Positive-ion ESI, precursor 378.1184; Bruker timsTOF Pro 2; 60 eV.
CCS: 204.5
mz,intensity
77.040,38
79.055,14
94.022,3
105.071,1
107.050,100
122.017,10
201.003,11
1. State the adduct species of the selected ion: [M+H]+
2. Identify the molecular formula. C19H20FNO4S
3. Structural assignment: C1(CN(Cc2cccc(O)c2)C(=O)c2cc(S(C)(=O)=O)ccc2F)CC1
